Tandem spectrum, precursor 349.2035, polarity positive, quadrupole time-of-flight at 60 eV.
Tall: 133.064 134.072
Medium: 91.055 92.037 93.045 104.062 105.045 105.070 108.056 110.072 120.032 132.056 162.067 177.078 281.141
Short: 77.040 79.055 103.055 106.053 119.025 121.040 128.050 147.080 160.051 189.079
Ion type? [M+H]+. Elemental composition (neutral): C21H24N4O. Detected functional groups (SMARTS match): amide, benzene ring, pyridine. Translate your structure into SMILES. Cc1nnc2ccc(C(=O)N(CCc3ccccc3)C3CCCC3)cn12. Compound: N-cyclopentyl-3-methyl-N-(2-phenylethyl)-[1,2,4]triazolo[4,3-a]pyridine-6-carboxamide.
